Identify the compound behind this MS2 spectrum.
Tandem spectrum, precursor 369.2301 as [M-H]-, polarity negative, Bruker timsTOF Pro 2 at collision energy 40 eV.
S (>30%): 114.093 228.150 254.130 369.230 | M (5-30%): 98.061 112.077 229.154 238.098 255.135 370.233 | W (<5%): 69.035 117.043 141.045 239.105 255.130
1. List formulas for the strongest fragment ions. 254.130 C15H16N3O-; 228.150 C14H18N3-; 114.093 C6H12NO-; 112.077 C6H10NO-; 98.061 C5H8NO-
2. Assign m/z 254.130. C15H16N3O-
3. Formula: C21H30N4O2
4. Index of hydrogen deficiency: 9
5. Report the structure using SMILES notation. Cc1c(C(C)(C)C)nn(-c2ccccc2)c1NC(=O)N1CCC(C)(O)CC1
